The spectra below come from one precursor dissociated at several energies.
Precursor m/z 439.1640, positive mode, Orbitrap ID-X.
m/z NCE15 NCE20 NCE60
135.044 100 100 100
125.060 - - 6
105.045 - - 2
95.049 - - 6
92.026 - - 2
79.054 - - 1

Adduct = [M+H]+
Formula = C27H22N2O4
Smiles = COc1ccc(C(=O)NN2C(=O)C3C4c5ccccc5C(C)(c5ccccc54)C3C2=O)cc1
